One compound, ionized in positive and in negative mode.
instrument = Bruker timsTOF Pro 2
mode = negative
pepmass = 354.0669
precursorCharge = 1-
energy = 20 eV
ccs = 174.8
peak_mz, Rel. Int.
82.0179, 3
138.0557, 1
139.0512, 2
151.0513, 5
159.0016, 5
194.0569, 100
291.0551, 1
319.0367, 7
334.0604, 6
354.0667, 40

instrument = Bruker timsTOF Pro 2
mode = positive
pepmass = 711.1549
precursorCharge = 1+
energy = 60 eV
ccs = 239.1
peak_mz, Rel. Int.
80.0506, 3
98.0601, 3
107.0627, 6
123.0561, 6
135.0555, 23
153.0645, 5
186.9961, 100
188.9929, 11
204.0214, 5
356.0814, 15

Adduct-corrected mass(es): 355.0742 from 354.0669 as [M-H]-, 355.0738 from 711.1549 as [2M+H]+.
Question: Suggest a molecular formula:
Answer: C15H15ClFN3O4
Question: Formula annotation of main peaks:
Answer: from the [2M+H]+ precursor, 186.9961 C8H5ClFO2+; 135.0555 C7H7N2O+; 98.0601 C5H8NO+
Question: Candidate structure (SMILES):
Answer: COc1cc(Cl)c(F)c(C(=O)NC2COCC2Oc2cn[nH]c2)c1
